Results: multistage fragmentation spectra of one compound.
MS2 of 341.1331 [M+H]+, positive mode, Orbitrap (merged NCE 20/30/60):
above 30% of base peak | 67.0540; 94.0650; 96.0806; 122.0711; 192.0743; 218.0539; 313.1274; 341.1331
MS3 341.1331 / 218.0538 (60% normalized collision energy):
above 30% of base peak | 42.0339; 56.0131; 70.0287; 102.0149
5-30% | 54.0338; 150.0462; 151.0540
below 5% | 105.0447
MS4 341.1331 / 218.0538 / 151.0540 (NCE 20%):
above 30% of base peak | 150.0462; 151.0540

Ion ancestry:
C14H16F3N6O+, minus C6H9N3 gives C8H7F3N3O+, minus CHF2O gives C7H6FN3+
Question: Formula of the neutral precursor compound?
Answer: C14H15F3N6O
Question: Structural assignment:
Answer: O=C(C1CCc2n[nH]nc2C1)N1CCn2c(cnc2C(F)(F)F)C1
